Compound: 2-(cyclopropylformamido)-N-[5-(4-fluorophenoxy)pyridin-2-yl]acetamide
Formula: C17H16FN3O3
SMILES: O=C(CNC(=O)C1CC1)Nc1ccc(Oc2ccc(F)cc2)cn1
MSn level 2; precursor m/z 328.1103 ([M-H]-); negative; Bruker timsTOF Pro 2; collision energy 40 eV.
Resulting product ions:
strong (>30%): 108.033 203.062
medium (5-30%): 124.040
weak (<5%): 84.045 135.020
Ion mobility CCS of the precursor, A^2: 188.7
